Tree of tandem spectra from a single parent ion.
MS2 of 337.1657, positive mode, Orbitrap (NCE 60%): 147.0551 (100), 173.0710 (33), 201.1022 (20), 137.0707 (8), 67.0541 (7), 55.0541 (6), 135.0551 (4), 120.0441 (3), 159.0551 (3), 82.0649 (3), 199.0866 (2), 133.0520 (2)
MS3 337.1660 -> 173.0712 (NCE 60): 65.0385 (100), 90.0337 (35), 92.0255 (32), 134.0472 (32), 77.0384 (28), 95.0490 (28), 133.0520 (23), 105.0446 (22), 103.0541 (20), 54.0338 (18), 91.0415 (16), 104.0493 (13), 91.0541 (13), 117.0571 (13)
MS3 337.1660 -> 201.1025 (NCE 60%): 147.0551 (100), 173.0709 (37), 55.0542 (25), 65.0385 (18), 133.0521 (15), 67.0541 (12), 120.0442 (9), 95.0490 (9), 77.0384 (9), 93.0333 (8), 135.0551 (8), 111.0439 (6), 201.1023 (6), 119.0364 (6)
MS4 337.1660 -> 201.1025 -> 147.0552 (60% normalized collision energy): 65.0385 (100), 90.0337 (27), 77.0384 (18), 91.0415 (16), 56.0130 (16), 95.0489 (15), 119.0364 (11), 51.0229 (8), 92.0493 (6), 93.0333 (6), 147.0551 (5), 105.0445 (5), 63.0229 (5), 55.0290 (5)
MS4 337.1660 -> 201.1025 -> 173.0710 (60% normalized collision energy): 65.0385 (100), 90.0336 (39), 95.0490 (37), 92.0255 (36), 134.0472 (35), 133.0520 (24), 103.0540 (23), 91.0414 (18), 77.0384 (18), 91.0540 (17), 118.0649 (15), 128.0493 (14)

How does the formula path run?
C19H21N4O2+ -(C9H12N2O)-> C10H9N2O+
C19H21N4O2+ -(C7H8N2O)-> C12H13N2O+ -(C4H6)-> C8H7N2O+
C19H21N4O2+ -(C7H8N2O)-> C12H13N2O+ -(C2H4)-> C10H9N2O+
{"adduct": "[M+H]+", "formula": "C19H20N4O2", "smiles": "c1ccc2oc(N3CCC(COc4ccc(C5CC5)nn4)C3)nc2c1"}
